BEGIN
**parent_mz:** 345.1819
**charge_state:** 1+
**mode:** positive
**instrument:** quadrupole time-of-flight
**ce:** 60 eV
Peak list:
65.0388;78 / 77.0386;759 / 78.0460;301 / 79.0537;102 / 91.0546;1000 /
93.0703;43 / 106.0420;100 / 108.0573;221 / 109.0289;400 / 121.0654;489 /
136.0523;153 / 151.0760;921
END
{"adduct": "[M+H]+", "neutral_mass": "344.1736", "precursor_ion": "C19H25N2O4+", "formula": "C19H24N2O4", "rdbe": "9", "groups": "amide, methoxy, tertiary amine, benzene ring, pyrrolidine, furan", "smiles": "COc1cc(CN2CCC(NC(=O)c3ccoc3C)C2)cc(OC)c1", "name": "N-{1-[(3,5-dimethoxyphenyl)methyl]pyrrolidin-3-yl}-2-methylfuran-3-carboxamide"}
